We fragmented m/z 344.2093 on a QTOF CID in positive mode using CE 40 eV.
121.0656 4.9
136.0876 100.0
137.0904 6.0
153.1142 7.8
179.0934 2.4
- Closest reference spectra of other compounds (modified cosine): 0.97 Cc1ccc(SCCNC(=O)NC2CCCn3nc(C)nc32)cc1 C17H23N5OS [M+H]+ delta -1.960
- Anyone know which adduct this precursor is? [M+H]+
- Give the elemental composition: C18H25N5O2
- Exercise: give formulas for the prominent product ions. 153.1142 C7H13N4+; 136.0876 C7H10N3+; 121.0656 C8H9O+
- SMILES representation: COc1cccc(CC(C)NC(=O)NC2CCCn3nc(C)nc32)c1
